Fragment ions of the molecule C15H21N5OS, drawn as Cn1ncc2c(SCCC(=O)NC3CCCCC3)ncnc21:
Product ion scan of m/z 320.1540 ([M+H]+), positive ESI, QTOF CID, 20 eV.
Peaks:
- dominant (over 30%): 154.123 [C9H16NO+]
- intermediate (5 to 30%): 167.039 [C6H7N4S+] 221.049 [C9H9N4OS+] 320.154 [C15H22N5OS+]
- minor (up to 5%): 72.044 [C3H6NO+]
